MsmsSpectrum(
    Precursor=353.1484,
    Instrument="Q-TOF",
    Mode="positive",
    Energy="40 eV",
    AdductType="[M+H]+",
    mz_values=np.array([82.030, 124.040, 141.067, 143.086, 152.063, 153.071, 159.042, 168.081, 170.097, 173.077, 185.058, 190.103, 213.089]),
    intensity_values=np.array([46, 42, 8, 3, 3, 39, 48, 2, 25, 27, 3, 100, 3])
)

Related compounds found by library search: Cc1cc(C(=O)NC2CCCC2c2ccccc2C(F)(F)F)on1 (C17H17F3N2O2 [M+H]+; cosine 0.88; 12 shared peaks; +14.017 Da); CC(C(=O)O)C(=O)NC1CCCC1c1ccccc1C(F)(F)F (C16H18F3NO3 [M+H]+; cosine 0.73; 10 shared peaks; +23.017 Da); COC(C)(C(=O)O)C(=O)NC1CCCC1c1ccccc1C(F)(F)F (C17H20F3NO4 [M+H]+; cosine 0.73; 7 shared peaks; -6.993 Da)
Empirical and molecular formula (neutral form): C18H19F3N2O2
Precursor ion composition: C18H20F3N2O2+
Which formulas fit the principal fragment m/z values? 185.058 C10H8F3+, 173.077 C12H10F+, 159.042 C8H6F3+, 141.067 C6H9N2O2+, 124.040 C6H6NO2+
What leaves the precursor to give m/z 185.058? C8H12N2O2
Compound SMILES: Cc1noc(C)c1C(=O)NC1CCCC1c1ccccc1C(F)(F)F
